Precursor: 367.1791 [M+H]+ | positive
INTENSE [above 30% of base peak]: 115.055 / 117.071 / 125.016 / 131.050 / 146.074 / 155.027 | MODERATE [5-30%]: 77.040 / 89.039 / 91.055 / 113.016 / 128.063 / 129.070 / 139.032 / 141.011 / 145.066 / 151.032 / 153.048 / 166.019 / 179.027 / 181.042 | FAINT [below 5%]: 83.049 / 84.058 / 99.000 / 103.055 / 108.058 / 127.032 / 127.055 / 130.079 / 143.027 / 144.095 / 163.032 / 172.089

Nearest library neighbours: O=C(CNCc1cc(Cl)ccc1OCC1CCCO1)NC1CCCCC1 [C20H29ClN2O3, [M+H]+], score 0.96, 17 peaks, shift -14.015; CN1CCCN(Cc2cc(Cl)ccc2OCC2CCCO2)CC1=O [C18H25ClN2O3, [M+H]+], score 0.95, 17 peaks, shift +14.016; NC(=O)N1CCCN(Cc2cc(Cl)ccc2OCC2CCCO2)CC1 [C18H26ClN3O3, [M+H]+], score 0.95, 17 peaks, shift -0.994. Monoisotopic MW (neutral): 366.1710. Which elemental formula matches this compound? C19H27ClN2O3. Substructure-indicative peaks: 125.016 = chlorobenzyl; 91.055 = benzyl/tropylium; 77.040 = phenyl. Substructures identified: lactam; tertiary amine; benzene ring; aryl chloride. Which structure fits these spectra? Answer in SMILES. CCN1CCCN(Cc2cc(Cl)ccc2OCC2CCCO2)CC1=O. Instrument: Bruker timsTOF Pro 2. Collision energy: 60 eV. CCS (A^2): 183.3.
